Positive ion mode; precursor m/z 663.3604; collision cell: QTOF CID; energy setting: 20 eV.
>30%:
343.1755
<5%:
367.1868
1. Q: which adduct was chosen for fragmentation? [2M+Na]+
2. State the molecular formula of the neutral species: C16H24N4O3
